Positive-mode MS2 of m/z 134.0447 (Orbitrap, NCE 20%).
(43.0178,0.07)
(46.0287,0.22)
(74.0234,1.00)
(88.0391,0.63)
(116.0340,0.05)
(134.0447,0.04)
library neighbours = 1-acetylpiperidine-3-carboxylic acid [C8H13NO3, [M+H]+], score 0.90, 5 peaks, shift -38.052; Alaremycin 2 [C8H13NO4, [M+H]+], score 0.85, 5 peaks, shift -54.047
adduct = [M+H]+
candidate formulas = C4H7NO4 (-0.6 ppm)
formula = C4H7NO4
